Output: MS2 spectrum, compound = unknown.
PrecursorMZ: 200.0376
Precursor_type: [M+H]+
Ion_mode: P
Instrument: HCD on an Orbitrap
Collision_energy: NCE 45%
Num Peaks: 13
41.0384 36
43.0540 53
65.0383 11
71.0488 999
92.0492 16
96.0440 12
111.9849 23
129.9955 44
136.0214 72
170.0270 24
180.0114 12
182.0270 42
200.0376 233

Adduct [M+H]+ -> M = 200.0376 - 1.0073 = 199.0303 Da
Note: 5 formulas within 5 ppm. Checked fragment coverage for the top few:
C8H9NO3S 0.0 ppm, 100%
C6H11F2NS2 +1.1 ppm, 7%
C6H3F2N5O -1.2 ppm, 6%
C8H7ClFN3 -4.7 ppm, 9%
Second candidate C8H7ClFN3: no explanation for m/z 71.0488. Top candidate C8H9NO3S: C4H7O+.
Fragments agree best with C8H9NO3S, which has 5 rings plus double bonds and a 0.0 ppm error.
Which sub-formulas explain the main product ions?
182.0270 C8H8NO2S+, loss of water (H2O)
136.0214 C7H6NS+, loss of CH4O3
129.9955 C4H4NO2S+, loss of C4H6O
71.0488 C4H7O+, loss of C4H3NO2S
43.0540 C3H7+, loss of C5H3NO3S
Product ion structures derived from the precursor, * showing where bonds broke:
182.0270 *C(=O)c1csc(C2CCCO2)n1
129.9955 *c1nc(C(=O)O)cs1
71.0488 *C1CCCO1
Taken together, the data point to O=C(O)c1csc(C2CCCO2)n1 (C8H9NO3S).
